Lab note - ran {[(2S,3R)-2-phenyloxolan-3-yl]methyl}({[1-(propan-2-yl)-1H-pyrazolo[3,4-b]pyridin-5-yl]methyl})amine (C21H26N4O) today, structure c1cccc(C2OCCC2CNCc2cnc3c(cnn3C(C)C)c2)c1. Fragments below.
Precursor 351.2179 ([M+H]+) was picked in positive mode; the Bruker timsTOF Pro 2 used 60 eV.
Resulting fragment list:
**0-5%** 77.0385, 134.0716, 174.1031
**5-30%** 78.0338, 105.0451
**30-100%** 132.0561
CCS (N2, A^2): 189.8
